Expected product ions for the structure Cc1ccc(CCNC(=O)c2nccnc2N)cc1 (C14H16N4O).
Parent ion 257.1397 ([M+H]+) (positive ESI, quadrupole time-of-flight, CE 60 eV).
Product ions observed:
data = {65.0392: 5, 67.0297: 43, 69.0456: 3, 77.0388: (41, "C6H5+"), 78.0463: (16, "C6H6+"), 79.0549: (7, "C6H7+"), 91.0551: (100, "C7H7+"), 93.0705: (7, "C7H9+"), 94.0406: (49, "C4H4N3+"), 95.0482: 9, 103.0549: (27, "C8H7+"), 104.0625: (26, "C8H8+"), 115.0551: (26, "C9H7+"), 117.0709: (31, "C9H9+"), 119.0862: (14, "C9H11+")}
